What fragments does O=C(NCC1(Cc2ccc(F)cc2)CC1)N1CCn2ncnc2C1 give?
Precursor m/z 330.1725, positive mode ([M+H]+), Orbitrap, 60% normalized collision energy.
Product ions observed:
{"mzs": [42.0338, 56.0131, 56.0494, 67.0541, 69.0446, 83.0239, 83.0603, 108.0556, 109.0448, 110.0349, 111.0553, 115.0542, 123.0603, 123.0677, 125.0822, 133.0450, 135.0605, 148.0683, 151.0615, 163.0919],
 "intensities": [99, 479, 53, 34, 129, 104, 41, 102, 999, 89, 157, 66, 116, 49, 45, 43, 368, 91, 197, 91]}
